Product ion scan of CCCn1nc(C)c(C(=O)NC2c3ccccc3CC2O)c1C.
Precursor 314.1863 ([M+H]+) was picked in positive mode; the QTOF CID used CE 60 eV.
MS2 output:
m/e           Relative [%]  annotation
-----------------------------------------
77.0388       14            C6H5+
79.0545       14            C6H7+
91.0547       6             C7H7+
95.0611       10            C5H7N2+
97.0767       100           C5H9N2+
103.0549      11            C8H7+
105.0706      30            C8H9+
115.0552      14            C9H7+
122.0485      5             C6H6N2O+
123.0561      69            C6H7N2O+
132.0813      7             C9H10N+
133.0659      14            C9H9O+
140.0826      23            C6H10N3O+
CCS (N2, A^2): 182.3
